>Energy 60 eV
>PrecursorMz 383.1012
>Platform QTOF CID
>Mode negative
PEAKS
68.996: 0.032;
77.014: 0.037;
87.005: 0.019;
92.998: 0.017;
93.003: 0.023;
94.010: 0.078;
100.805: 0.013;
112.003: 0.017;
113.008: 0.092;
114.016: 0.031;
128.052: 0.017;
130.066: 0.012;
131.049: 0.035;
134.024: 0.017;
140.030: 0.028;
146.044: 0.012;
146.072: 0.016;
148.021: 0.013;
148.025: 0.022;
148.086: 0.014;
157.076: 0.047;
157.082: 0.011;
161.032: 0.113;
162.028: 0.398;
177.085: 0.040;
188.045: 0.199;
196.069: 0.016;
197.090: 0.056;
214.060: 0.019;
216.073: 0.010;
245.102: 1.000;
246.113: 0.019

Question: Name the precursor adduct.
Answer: [M+HCOO]-
Question: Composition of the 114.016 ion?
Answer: C5H2F2N-
Question: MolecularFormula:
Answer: C12H17F3N4O2S
Question: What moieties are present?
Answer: aniline nitrogen, sulfonamide, piperidine, trifluoromethyl
Question: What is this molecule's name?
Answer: N-[1-(ethanesulfonyl)piperidin-4-yl]-6-(trifluoromethyl)pyridazin-3-amine
Question: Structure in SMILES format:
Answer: CCS(=O)(=O)N1CCC(Nc2ccc(C(F)(F)F)nn2)CC1
